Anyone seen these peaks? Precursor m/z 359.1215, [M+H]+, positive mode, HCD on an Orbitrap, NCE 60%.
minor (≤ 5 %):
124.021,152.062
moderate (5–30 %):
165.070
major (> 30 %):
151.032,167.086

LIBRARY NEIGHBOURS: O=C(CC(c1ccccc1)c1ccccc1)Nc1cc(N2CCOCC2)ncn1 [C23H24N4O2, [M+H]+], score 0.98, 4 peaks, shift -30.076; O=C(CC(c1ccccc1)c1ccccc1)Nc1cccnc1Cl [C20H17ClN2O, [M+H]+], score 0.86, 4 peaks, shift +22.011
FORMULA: C22H18N2OS
FRAGMENTS: 167.086 C13H11+; 165.070 C13H9+; 151.032 C7H7N2S+
RDBE: 15
CLASS: Benzenoids > Benzene and substituted derivatives > Diphenylmethanes
SMILES: O=C(CC(c1ccccc1)c1ccccc1)Nc1nc2ccccc2s1
NAME: IGS-1.76
